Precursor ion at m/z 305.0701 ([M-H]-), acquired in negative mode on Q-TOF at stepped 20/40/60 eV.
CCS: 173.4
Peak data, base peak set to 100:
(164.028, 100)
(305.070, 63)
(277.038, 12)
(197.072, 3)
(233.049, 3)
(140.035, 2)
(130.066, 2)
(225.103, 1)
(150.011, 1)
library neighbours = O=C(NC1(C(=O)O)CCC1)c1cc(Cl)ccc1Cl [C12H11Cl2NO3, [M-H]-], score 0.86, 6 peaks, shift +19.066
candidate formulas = C12H18O7S (+0.2 ppm), C15H15ClN2O3 (+0.8 ppm), C12H16ClFN2O4 (-2.9 ppm), C9H16F2O9 (+3.7 ppm), C12H22Cl2F2S (-4.4 ppm); 66 CHNOPSFCl formulas within 10 ppm
formula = C15H15ClN2O3
fragments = 277.038 C13H10ClN2O3-, 197.072 C12H9N2O-, 164.028 C9H7ClN-
smiles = C(=O)(O)C1(NC(=O)c2c(Cl)c3ccccc3n2C)CCC1
name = 1-(3-chloro-1-methyl-1H-indole-2-amido)cyclobutane-1-carboxylic acid
